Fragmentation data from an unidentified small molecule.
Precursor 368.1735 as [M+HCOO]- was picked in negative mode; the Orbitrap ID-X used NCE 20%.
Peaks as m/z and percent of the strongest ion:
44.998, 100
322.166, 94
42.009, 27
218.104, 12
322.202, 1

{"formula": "C18H21N5O", "smiles": "CCn1nnnc1NCc1cccc(OCc2ccc(C)cc2)c1"}
